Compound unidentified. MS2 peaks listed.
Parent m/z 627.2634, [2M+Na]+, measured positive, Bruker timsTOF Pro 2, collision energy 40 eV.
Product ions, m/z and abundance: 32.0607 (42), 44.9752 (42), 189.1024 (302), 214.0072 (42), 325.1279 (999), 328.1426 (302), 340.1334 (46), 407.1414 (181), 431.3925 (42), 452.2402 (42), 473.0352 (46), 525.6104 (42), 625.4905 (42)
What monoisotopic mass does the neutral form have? 302.1379. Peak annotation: 325.1279 C15H18N4NaO3+; 189.1024 C11H13N2O+. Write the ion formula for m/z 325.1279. C15H18N4NaO3+. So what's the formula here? C15H18N4O3. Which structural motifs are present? amide, methoxy, pyridine, piperidine. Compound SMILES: COc1ccc(C(=O)N2CCC(c3nc(C)no3)CC2)cn1. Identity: 2-methoxy-5-[4-(3-methyl-1,2,4-oxadiazol-5-yl)piperidine-1-carbonyl]pyridine.
